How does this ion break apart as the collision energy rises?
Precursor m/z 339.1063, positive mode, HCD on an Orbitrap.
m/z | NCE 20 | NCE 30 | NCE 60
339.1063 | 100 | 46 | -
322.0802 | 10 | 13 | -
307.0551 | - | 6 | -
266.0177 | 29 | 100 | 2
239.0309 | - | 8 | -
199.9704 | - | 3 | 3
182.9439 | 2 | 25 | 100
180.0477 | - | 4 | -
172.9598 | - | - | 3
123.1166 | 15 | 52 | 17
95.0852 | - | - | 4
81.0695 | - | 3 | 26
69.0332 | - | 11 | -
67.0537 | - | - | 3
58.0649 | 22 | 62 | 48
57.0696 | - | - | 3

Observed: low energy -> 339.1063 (C16H24BrN2O+) base peak; high energy -> 182.9439 (C7H4BrO+) base peak.
adduct	[M+H]+
fragments	322.0802 C16H21BrNO+; 266.0177 C12H13BrNO+; 182.9439 C7H4BrO+; 123.1166 C9H15+; 81.0695 C6H9+; 69.0332 C4H5O+; 58.0649 C3H8N+
formula	C16H23BrN2O
smiles	c1cc(Br)cc(C(=O)NC2CC(C)(C)NC(C)(C)C2)c1
